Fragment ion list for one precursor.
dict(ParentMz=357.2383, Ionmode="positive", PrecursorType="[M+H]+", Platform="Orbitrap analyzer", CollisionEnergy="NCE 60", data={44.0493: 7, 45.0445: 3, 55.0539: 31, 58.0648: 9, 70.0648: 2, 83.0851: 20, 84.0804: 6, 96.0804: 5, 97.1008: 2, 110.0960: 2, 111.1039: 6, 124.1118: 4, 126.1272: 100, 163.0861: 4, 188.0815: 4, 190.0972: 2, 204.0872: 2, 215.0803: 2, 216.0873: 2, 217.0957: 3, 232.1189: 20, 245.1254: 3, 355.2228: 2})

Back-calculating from [M+H]+, 357.2383 - 1.0073 yields a neutral mass of 356.2310 Da.
5 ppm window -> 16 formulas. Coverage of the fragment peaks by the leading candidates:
C18H32N2O5 -0.3 ppm, 84%
C19H36N2S2 -2.7 ppm, 94%
C19H33FN2OS +3.5 ppm, 84%
C19H28N6O -4.0 ppm, 99%
C11H30ClFN10 -4.8 ppm, 92%
Formula C19H28N6O matches the most product ion signal (-4.0 ppm, 9 rings plus double bonds).
Interpretation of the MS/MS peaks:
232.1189 C11H14N5O+, loss of C8H15N
126.1272 C8H16N+, loss of C11H13N5O
83.0851 C6H11+, loss of C13H18N6O
58.0648 C3H8N+, loss of C16H21N5O
55.0539 C4H7+, loss of C15H22N6O
Structural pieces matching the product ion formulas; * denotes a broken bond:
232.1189 *c1nc(N)nc(Nc2ccc(OCC)cc2)n1
126.1272 *CN1CC(C)CC(C)C1
Structure: CCOc1ccc(Nc2nc(N)nc(CN3CC(C)CC(C)C3)n2)cc1 (C19H28N6O).
